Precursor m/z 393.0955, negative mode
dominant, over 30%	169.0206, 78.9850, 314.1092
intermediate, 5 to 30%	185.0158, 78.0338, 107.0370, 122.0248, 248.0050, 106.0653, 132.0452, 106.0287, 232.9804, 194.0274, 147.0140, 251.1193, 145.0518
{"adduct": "[M-H]-", "formula": "C18H22N2O4S2", "groups": "sulfone; aniline nitrogen; benzene ring; pyrrolidine", "smiles": "CS(=O)(=O)c1ccc(NC2CCN(c3ccccc3)C2)c(S(C)(=O)=O)c1", "instrument": "Bruker timsTOF Pro 2", "collision_energy": "60 eV", "ccs": "204.8"}
